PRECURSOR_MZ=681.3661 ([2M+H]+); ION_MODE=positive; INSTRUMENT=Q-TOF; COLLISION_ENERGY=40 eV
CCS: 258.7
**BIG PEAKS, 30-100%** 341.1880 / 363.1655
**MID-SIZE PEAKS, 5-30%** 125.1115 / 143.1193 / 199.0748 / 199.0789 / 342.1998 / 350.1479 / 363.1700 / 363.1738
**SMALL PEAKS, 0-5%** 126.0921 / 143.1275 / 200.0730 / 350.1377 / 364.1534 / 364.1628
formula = C20H24N2O3
fragments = 199.0748 C13H11O2+; 143.1193 C7H15N2O+; 126.0921 C7H12NO+
groups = amide; benzene ring; piperidine; furan
smiles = NC(=O)CC1CCN(C(=O)Cc2coc3cc4c(cc23)CCC4)CC1
name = 2-[1-(2-{5H,6H,7H-indeno[5,6-b]furan-3-yl}acetyl)piperidin-4-yl]acetamide
